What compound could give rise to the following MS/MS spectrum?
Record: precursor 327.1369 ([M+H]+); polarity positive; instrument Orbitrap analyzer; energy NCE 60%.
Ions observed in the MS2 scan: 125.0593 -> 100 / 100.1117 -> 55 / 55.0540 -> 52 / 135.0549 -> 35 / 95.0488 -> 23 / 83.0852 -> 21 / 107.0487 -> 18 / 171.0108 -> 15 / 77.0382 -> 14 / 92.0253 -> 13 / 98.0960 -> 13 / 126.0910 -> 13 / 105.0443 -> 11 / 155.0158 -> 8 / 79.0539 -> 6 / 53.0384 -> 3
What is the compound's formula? C15H22N2O4S. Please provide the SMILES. COc1cccc(S(=O)(=O)NCC(=O)N2CCCCC2C)c1.
